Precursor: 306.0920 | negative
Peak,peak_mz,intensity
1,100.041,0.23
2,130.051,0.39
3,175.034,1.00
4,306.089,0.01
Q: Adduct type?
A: [M-H]-
Q: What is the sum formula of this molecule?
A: C14H17N3O3S
Q: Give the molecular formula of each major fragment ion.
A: 175.034 C9H7N2S-, 130.051 C5H8NO3-, 100.041 C4H6NO2-
Q: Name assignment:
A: 3-(1,3-dihydroxy-2-methylpropan-2-yl)-1-(5-phenyl-1,3-thiazol-2-yl)urea
Q: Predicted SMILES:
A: CC(CO)(CO)NC(=O)Nc1ncc(-c2ccccc2)s1
Q: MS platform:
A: Bruker timsTOF Pro 2
Q: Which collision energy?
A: 20 eV
Q: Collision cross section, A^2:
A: 175.3
